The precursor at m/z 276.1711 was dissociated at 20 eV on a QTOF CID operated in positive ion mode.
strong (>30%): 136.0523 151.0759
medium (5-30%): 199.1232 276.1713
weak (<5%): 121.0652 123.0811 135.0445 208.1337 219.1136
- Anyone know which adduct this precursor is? [M+H]+
- Give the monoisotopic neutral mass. 275.1634
- Main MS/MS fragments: 208.1337 C12H18NO2+; 199.1232 C13H15N2+; 151.0759 C9H11O2+
- Annotate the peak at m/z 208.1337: C12H18NO2+
- Which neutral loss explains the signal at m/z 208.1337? C3H4N2
- Neutral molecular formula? C15H21N3O2
- Substructure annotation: methoxy, secondary amine, benzene ring, pyrazole
- Identify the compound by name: [(2,3-dimethoxyphenyl)methyl][1-(1H-pyrazol-1-yl)propan-2-yl]amine
- Propose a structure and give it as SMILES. COc1cccc(CNC(C)Cn2cccn2)c1OC
